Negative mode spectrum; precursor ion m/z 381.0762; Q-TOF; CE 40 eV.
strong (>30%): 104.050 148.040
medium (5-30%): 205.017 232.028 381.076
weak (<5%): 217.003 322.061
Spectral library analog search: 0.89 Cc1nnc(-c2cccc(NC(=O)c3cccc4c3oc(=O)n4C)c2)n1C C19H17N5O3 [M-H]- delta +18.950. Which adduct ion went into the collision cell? [M-H]-. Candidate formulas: C19H15ClN4O3 (+0.5 ppm), C12H25F2O5PS2 (-3.7 ppm), C17H12ClFN8 (-5.9 ppm), C9H16Cl2F4N8 (+6.2 ppm), C15H21Cl2FN2O4 (-7.2 ppm); 185 CHNOPSFCl formulas within 10 ppm. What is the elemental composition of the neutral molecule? C19H15ClN4O3. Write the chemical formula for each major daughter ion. 232.028 C11H7ClN3O-, 148.040 C8H6NO2-, 104.050 C7H6N-. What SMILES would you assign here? Cc1cc(NC(=O)c2cccc3c2oc(=O)n3C)n(-c2ccc(Cl)cc2)n1.
